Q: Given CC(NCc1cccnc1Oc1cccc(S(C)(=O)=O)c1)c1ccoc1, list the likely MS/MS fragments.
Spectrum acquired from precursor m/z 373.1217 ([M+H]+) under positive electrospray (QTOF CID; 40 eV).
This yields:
45.0185 7
95.0485 100 C6H7O+
124.0693 6
151.0887 35
293.0667 4
305.1321 7
